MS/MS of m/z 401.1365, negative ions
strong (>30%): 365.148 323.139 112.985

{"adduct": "[M+Cl]-", "candidate_formulas": "C18H21F3N4O (+1.0 ppm), C13H19FN10O2 (-1.5 ppm), C8H19F5N10O (+2.1 ppm), C15H22F4N4O2 (-2.2 ppm), C17H26ClF3N2O (-4.0 ppm); 33 CHNOPSFCl formulas within 5 ppm", "formula": "C18H21F3N4O", "smiles": "O=C(NCc1ccccc1-n1cccn1)C1CCCN(CC(F)(F)F)C1", "instrument": "Orbitrap ID-X", "collision_energy": "15% (normalized)"}
